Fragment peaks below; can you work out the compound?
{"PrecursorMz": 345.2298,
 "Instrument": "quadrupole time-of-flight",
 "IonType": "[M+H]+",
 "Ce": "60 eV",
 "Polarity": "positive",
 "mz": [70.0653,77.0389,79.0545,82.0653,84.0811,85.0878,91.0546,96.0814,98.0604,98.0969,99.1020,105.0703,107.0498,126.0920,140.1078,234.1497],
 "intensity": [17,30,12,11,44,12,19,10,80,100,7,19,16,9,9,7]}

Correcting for [M+H]+, the parent compound comes out at 345.2298 - 1.0073 = 344.2225 Da.
Candidates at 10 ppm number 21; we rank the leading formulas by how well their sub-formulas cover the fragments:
C19H28N4O2 +3.8 ppm, 98%
C12H25FN10O +8.3 ppm, 98%
C16H29FN4O3 +0.4 ppm, 96%
C17H33N2O3P -1.0 ppm, 96%
Fragment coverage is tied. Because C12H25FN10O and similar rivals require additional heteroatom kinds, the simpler C19H28N4O2 is chosen (+3.8 ppm; RDBE 8).
Consistent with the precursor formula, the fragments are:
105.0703 C8H9+, loss of C11H20N4O2
98.0969 C6H12N+, loss of C13H17N3O2
98.0604 C5H8NO+, loss of C14H21N3O
91.0546 C7H7+, loss of C12H22N4O2
84.0811 C5H10N+, loss of C14H19N3O2
77.0389 C6H5+, loss of C13H24N4O2; phenyl
70.0653 C4H8N+, loss of C15H21N3O2
Here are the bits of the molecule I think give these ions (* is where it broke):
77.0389 *c1ccccc1
Assigned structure C1(C)(C)CN(Cc2ncnn2C(C)C)CC(COc2ccccc2)O1; molecular formula C19H28N4O2.
Exact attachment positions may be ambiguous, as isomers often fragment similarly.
